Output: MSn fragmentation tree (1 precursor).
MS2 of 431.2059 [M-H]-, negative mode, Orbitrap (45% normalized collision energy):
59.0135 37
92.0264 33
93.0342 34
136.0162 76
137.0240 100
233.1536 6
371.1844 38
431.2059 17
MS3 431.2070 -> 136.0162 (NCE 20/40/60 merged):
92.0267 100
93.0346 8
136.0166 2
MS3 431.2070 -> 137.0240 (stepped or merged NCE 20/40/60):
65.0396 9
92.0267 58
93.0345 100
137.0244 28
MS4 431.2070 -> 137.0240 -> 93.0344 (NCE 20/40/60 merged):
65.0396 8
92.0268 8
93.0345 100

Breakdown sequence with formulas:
C24H31O7- -(C17H27O4)-> C7H4O3-
C24H31O7- -(C17H26O4)-> C7H5O3- -(CO2)-> C6H5O-
{"formula": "C24H32O7", "smiles": "O=C(C)OC1CC(O)(C(C)C)C2C(OC(=O)c3ccc(O)cc3)CC3(C)OC3CC12C"}
